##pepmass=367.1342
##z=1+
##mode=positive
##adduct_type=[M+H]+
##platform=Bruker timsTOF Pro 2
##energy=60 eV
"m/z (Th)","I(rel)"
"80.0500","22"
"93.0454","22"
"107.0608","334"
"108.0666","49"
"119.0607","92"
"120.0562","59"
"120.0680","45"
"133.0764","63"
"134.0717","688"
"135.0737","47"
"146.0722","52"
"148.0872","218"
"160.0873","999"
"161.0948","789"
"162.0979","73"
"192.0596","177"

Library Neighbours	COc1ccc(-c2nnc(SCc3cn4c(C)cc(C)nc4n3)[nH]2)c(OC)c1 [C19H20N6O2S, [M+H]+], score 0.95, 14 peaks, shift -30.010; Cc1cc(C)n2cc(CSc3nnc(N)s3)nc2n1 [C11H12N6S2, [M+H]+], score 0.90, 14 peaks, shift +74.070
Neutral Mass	366.1263
Formula	C18H18N6OS
Smiles	c1c(C)nc2nc(CSc3nnc(-c4ccc(OC)cc4)[nH]3)cn2c1C
